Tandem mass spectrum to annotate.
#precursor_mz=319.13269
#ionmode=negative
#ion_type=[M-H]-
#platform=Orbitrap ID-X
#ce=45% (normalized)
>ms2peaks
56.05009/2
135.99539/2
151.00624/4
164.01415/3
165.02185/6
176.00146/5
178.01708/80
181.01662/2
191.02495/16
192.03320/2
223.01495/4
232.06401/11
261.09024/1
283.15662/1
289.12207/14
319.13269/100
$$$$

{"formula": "C16H21ClN4O", "smiles": "Clc1ccc2c(NCCCCN3CCOCC3)ncnc2c1"}
